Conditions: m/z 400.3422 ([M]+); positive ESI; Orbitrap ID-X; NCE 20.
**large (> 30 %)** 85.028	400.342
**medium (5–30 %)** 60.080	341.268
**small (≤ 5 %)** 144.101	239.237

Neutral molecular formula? C23H46NO4+. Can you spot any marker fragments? 85.028 = acylcarnitine marker, 60.080 = protonated trimethylamine. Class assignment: Lipids and lipid-like molecules > Fatty Acyls > Fatty acid esters. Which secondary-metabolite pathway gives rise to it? Fatty acids; Fatty esters. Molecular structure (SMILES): CCCCCCCCCCCCCCCC(=O)OC(CC(=O)O)C[N+](C)(C)C. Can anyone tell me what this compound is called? L-Palmitoylcarnitine. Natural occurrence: Homo sapiens.
